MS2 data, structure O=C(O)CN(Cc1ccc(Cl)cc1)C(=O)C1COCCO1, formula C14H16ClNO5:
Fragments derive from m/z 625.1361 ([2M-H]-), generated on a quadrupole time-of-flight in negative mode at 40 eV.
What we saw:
High (> 30 %): 312.0643 [C14H15ClNO5-] | Mid (5–30 %): 268.0746 [C13H15ClNO3-]; 224.0482 [C11H11ClNO2-]; 223.0392; 206.0382 [C11H9ClNO-]; 180.0224 [C9H7ClNO-]; 125.0166 [C7H6Cl-] | Low (≤ 5 %): 198.0320 [C9H9ClNO2-]; 196.0537 [C10H11ClNO-]
